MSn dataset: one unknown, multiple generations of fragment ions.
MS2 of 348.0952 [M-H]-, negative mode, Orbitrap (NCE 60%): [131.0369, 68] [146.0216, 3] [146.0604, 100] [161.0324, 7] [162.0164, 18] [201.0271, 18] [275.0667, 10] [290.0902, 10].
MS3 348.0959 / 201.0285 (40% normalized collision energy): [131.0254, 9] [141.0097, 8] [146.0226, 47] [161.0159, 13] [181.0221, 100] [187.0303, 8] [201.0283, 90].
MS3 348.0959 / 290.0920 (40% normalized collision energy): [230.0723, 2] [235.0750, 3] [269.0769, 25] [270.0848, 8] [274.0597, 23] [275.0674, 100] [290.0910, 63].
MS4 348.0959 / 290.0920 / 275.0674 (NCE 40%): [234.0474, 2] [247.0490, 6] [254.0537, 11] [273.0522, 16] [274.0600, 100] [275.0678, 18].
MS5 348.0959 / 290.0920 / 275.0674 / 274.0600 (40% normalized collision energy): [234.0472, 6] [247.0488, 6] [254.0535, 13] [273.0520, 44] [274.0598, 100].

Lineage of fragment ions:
C17H13F3N3O2-, minus C9H9NO gives C8H4F3N2O-
C17H13F3N3O2-, minus C2H2O2 gives C15H11F3N3-, minus CH3 gives C14H8F3N3-, minus H gives C14H7F3N3-
Composition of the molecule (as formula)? C17H14F3N3O2
Proper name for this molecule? EiM08-38345
SMILES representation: Cn1ccc2c(OCC(=O)Nc3ccc(C(F)(F)F)nc3)cccc21
